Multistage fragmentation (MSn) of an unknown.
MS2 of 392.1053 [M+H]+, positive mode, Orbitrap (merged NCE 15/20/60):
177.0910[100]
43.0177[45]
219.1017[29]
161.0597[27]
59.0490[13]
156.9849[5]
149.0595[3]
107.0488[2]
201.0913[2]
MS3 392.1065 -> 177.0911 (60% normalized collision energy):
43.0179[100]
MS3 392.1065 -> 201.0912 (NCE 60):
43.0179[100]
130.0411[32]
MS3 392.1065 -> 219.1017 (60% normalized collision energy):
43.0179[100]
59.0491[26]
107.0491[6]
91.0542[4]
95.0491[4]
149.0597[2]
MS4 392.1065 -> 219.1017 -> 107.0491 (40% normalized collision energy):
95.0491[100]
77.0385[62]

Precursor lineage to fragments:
C20H20ClFNO4+ -(C9H7ClFNO2)-> C11H13O2+
C20H20ClFNO4+ -(C7H7ClFNO2)-> C13H13O2+
C20H20ClFNO4+ -(C7H5ClFNO)-> C13H15O3+ -(C6H8O2)-> C7H7O+
Which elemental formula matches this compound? C20H19ClFNO4
Ontology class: Benzopyrans / 1-benzopyrans
Annotated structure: CC(=O)c1ccc2c(c1)C(NC(=O)c1ccc(F)c(Cl)c1)C(O)C(C)(C)O2
What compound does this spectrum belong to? Tonabersat
